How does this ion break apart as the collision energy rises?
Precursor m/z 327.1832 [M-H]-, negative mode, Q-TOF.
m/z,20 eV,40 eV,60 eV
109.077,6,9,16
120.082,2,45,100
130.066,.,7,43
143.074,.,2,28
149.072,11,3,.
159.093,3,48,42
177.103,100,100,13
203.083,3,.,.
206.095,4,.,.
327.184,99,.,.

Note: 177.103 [C10H13N2O-] is the top peak at low CE, replaced by 120.082 [C8H10N-] once the energy is high.
Formula: C18H24N4O2
Smiles: Cc1cccc(C)c1NC(=O)CNC(=O)Cn1ccnc1C(C)C
